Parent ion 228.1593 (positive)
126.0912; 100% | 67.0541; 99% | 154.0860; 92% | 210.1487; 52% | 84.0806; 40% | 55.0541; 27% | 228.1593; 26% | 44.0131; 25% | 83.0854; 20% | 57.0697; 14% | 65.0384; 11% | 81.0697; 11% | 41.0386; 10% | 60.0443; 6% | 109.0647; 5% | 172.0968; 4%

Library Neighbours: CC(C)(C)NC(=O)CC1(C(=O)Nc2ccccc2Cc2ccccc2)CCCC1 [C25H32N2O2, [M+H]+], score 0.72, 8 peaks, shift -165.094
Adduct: [M+H]+
Formula: C12H21NO3
Fragments: 210.1487 C12H20NO2+; 154.0860 C8H12NO2+; 126.0912 C7H12NO+; 84.0806 C5H10N+; 67.0541 C5H7+
Smiles: CC(C)(C)NC(=O)CC1(C(=O)O)CCCC1
Instrument: Orbitrap ID-X, MSn scans merged into one pseudo-MS2
Collision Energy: stepped or merged NCE 15/20/30/40/60
